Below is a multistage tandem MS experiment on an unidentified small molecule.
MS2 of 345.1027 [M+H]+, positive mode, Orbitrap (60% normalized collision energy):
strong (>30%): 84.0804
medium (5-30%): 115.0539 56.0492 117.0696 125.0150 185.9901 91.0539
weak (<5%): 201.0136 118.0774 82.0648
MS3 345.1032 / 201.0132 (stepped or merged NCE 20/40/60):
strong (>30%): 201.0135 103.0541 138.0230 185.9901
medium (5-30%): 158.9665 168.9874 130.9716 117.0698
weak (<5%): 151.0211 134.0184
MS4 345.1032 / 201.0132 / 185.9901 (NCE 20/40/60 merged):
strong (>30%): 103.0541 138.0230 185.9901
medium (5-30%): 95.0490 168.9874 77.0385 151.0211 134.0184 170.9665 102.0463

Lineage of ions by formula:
C15H22ClN2O3S+, minus C6H12N2O2 gives C9H10ClOS+, minus CH3 gives C8H7ClOS+
FORMULA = C15H21ClN2O3S
SMILES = CC(C)c1ccc(Cl)c(S(=O)(=O)NC2CCCCNC2=O)c1
